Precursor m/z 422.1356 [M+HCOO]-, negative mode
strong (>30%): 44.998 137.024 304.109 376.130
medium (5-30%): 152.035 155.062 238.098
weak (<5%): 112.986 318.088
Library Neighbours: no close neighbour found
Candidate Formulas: C21H19N3O4 (-0.4 ppm), C11H17F2N9O4 (+0.6 ppm), C22H20FN3S (+3.2 ppm); 54 CHNOPSFCl formulas within 5 ppm
Formula: C21H19N3O4
Fragments: 376.130 C21H18N3O4-, 304.109 C18H14N3O2-, 44.998 CHO2-
Smiles: CC(Oc1ccc2c(c1)OCO2)C(=O)NCc1cccnc1-c1ccncc1
Instrument: Orbitrap ID-X
Collision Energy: NCE 20%
